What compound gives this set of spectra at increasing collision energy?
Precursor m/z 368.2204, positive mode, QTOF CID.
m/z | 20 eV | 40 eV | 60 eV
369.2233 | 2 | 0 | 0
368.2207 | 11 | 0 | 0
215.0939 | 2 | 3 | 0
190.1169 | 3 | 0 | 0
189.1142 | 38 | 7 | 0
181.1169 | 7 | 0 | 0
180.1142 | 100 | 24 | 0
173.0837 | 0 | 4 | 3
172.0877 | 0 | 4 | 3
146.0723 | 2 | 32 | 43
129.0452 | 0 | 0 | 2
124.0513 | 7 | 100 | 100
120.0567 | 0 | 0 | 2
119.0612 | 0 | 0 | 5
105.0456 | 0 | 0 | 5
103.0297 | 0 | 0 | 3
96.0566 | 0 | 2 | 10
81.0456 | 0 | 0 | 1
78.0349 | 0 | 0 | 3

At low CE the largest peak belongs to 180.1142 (C9H14N3O+); by high CE, 124.0513 (C5H6N3O+) is largest.
Q: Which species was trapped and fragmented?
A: [M+H]+
Q: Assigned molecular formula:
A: C19H25N7O
Q: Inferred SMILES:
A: CCC(C)n1nc(NC(=O)N2CCN(c3ncccc3C#N)CC2)cc1C
